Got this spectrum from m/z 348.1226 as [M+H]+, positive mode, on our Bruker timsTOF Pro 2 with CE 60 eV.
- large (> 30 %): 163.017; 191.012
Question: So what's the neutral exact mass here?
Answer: 347.1145
Question: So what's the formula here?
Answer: C16H17F4NO3
Question: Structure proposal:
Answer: O=C(O)CC1CCCN(C(=O)c2cc(F)cc(C(F)(F)F)c2)CC1
